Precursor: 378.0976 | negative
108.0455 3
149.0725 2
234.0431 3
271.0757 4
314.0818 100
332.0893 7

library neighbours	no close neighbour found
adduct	[M+HCOO]-
formula	C15H16ClN5O2
fragments	332.0893 C15H15ClN5O2-, 314.0818 C15H13ClN5O-, 271.0757 C14H12ClN4-, 108.0455 C6H6NO-
smiles	Cc1noc(CC2(O)CCCN(c3ccc(Cl)c(C#N)n3)C2)n1
instrument	Bruker timsTOF Pro 2
collision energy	20 eV
ccs	188.9
